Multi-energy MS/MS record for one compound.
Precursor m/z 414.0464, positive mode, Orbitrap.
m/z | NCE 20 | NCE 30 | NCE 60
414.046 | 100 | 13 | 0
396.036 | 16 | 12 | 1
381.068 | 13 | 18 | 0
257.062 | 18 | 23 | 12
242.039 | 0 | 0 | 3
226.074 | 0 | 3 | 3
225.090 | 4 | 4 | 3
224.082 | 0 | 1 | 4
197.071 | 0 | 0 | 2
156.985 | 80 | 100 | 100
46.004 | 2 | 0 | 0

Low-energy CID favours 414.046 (C20H14ClFN3O2S+), whereas high-energy CID favours 156.985 (C7H3ClFO+).
Which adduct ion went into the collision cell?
[M+H]+
Fragmentation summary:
396.036 C20H12ClFN3OS+; 381.068 C20H13ClFN3O2+; 156.985 C7H3ClFO+
Chemical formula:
C20H13ClFN3O2S
Structure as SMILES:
CN1C(=O)c2cccnc2Sc2cc(NC(=O)c3c(F)cccc3Cl)ccc21
Annotated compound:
2-chloro-6-fluoro-N-(6-methyl-5-oxo-5,6-dihydropyrido[2,3-b][1,5]benzothiazepin-9-yl)benzamide
